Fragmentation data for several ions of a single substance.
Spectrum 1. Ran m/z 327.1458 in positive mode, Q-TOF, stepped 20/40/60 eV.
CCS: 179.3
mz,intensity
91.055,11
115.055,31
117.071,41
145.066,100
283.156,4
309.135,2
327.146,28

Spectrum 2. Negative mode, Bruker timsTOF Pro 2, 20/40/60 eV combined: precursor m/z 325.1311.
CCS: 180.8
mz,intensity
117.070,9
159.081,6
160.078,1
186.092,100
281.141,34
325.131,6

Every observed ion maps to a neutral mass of 326.1385 from 327.1458 as [M+H]+; 326.1384 from 325.1311 as [M-H]-.
{"formula": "C17H18N4O3", "fragments": "from the [M-H]- precursor, 281.141 C16H17N4O-, 186.092 C12H12NO-, 159.081 C11H11O-, 117.070 C9H9-", "smiles": "Cc1nnc2n1CC(C(=O)O)N(C(=O)c1cccc3c1CCC3)C2"}
